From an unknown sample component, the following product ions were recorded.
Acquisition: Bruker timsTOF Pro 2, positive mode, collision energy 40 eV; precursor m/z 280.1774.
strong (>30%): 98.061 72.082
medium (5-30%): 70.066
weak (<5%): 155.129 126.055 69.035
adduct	[M+H]+
formula	C13H21N5O2
smiles	CN(C)CCn1ccc(NC(=O)CN2CCCC2=O)n1
